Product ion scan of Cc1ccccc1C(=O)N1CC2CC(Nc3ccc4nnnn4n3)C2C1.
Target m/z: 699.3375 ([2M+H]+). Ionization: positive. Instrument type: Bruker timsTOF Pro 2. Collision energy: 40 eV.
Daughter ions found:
119.0499	0.501 C8H7O+
229.1347	0.081 C14H17N2O+
294.1604	0.135
350.1730	1.000 C18H20N7O+
